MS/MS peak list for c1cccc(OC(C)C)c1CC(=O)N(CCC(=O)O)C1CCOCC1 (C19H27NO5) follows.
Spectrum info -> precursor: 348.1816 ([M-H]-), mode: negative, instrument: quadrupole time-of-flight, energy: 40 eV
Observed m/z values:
# mass,rel. int.
172.098,1000
100.077,81
106.043,62
